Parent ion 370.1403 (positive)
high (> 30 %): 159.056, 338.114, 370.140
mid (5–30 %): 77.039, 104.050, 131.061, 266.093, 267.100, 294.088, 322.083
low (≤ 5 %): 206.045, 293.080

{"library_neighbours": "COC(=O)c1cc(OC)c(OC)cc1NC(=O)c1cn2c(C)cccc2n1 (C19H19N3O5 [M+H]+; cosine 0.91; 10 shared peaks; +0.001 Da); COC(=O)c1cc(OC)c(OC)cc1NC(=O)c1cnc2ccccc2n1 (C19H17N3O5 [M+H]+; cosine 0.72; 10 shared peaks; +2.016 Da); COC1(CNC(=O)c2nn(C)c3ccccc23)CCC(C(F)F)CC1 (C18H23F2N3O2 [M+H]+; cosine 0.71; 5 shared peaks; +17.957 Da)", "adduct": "[M+H]+", "formula": "C19H19N3O5", "smiles": "Cc1ccn2cc(C(=O)Nc3cc(OC)c(OC)cc3C(=O)OC)nc2c1", "instrument": "Bruker timsTOF Pro 2", "collision_energy": "20/40/60 eV combined", "ccs": "193.2"}
